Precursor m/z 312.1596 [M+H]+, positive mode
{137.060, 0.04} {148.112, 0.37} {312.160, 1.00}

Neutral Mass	311.1521
Formula	C19H21NO3
Precursor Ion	C19H22NO3+
Fragments	148.112 C10H14N+, 137.060 C8H9O2+
Smiles	COc1cc(CC(=O)N2CCC(c3ccccc3)C2)ccc1O
Instrument	Orbitrap ID-X
Collision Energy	NCE 20%
